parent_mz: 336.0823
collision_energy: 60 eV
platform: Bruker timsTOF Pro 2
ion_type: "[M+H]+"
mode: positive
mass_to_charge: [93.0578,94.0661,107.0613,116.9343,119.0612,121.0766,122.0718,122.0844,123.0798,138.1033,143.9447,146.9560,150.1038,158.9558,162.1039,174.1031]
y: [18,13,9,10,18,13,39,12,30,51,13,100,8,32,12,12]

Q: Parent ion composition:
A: C14H19BrN5+
Q: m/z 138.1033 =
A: C7H12N3+
Q: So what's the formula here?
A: C14H18BrN5
Q: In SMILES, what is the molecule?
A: CC(C)c1nccc(NCC2(n3cc(Br)cn3)CC2)n1
Q: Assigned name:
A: N-{[1-(4-bromo-1H-pyrazol-1-yl)cyclopropyl]methyl}-2-(propan-2-yl)pyrimidin-4-amine
